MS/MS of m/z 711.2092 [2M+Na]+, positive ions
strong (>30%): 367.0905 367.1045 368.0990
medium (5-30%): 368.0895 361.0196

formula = C17H14F2N4O2
instrument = Bruker timsTOF Pro 2
collision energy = stepped 20/40/60 eV
ccs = 243.9
